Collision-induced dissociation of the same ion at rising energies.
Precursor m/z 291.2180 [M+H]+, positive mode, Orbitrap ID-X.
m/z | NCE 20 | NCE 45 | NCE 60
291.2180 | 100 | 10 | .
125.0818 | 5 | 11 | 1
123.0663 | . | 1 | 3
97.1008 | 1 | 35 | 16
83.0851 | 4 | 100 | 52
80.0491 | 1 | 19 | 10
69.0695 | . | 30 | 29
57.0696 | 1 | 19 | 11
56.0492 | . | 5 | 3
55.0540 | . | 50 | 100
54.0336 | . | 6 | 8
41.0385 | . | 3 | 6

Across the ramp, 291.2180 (C16H27N4O+) is the base peak at the low end and 55.0540 (C4H7+) at the high end.
1. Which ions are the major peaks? 125.0818 C5H9N4+; 97.1008 C7H13+; 83.0851 C6H11+; 80.0491 C5H6N+; 69.0695 C5H9+; 57.0696 C4H9+; 55.0540 C4H7+
2. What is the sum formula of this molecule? C16H26N4O
3. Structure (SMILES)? CCC(C(=O)N1CCn2nncc2C1)C1CCC(C)CC1
